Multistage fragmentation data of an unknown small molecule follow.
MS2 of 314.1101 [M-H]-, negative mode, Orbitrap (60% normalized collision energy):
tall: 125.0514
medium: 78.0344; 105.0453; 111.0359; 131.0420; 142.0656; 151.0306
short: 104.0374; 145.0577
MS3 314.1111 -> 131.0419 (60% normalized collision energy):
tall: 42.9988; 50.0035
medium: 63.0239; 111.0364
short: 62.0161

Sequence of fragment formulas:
C17H14F2N3O- -(C12H9NO)-> C5H5F2N2-
Formula: C17H15F2N3O
Smiles: Cc1cc(C(F)F)nn1CC(=O)Nc1cccc2ccccc12
Name: 2-[3-(difluoromethyl)-5-methyl-1H-pyrazol-1-yl]-N-(1-naphthyl)acetamide
